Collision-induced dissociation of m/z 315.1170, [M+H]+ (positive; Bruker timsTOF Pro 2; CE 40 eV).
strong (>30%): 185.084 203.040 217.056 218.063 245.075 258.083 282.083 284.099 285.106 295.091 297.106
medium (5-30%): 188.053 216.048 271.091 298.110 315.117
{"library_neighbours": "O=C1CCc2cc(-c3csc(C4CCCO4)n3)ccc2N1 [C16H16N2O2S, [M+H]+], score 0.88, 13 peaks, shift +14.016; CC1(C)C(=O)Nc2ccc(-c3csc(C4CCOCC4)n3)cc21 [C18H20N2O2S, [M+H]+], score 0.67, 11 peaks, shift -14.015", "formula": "C17H18N2O2S", "fragments": "297.106 C17H17N2OS+; 258.083 C14H14N2OS+; 217.056 C12H11NOS+", "neutral_losses": "H2O (water) to 297.106", "groups": "lactam; benzene ring; thiazole", "smiles": "Cc1sc(C2CCCO2)nc1-c1ccc2c(c1)CC(=O)N2C", "name": "1-methyl-5-[5-methyl-2-(oxolan-2-yl)-1,3-thiazol-4-yl]-2,3-dihydro-1H-indol-2-one"}
